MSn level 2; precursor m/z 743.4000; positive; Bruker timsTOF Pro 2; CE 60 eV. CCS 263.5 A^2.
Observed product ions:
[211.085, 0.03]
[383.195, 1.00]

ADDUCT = [2M+Na]+
NEUTRAL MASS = 360.2049
PRECURSOR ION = C40H56N4NaO8+
FRAGMENTS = 383.195 C20H28N2NaO4+
FORMULA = C20H28N2O4
RDBE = 8
GROUPS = ester; amide; benzene ring
NAME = 1-({[(2,6-dimethylphenyl)carbamoyl]methyl}carbamoyl)ethyl cyclohexanecarboxylate
SMILES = Cc1cccc(C)c1NC(=O)CNC(=O)C(C)OC(=O)C1CCCCC1
